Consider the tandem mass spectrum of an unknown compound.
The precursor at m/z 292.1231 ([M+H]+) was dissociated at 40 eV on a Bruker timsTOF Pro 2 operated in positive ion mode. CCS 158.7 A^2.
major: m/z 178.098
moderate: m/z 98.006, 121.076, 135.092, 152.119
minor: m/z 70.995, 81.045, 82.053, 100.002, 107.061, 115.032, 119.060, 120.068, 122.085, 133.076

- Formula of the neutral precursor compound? C13H17N5OS
- Present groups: urea; imidazole; thiazole
- Output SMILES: O=C(NCc1cscn1)NCC1CCn2ccnc2C1
